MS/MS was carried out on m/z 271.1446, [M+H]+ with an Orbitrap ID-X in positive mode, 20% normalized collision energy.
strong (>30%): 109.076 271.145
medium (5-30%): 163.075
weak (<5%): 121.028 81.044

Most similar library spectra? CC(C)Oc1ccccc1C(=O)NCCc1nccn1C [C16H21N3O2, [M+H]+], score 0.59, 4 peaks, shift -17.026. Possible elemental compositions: C8H20ClFN6O (+0.8 ppm), C7H20FN6O2P (+1.4 ppm), C16H18N2O2 (+1.8 ppm), C8H22N4O4S (+4.2 ppm), C15H23ClO2 (-4.9 ppm); 11 CHNOPSFCl formulas within 5 ppm. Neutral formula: C16H18N2O2. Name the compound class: Carbonyl compounds. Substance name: ciproxifan. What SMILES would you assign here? c1cc(OCCCc2cnc[nH]2)ccc1C(=O)C1CC1.
